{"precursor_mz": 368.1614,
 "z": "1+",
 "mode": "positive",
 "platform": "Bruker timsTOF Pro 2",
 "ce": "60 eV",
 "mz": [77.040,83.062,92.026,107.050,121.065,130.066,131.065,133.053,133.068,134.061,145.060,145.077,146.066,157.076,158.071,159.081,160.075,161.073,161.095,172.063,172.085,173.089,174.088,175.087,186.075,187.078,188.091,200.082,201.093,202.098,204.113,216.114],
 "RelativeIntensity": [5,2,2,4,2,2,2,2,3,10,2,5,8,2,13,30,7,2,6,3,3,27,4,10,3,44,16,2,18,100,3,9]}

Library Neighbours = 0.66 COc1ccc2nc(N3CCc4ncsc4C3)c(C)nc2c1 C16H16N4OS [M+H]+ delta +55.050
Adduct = [M+H]+
Formula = C20H21N3O4
Precursor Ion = C20H22N3O4+
Name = 2-(3-methoxyphenoxy)-N-[3-(3-methoxyphenyl)-1-methyl-1H-pyrazol-5-yl]acetamide
Smiles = O(C)c1cccc(-c2cc(NC(=O)COc3cccc(OC)c3)n(C)n2)c1
